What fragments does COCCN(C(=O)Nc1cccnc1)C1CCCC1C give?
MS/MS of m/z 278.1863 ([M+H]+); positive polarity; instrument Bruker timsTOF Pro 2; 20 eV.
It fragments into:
121.040 | 999
158.154 | 814
278.187 | 637
76.076 | 66
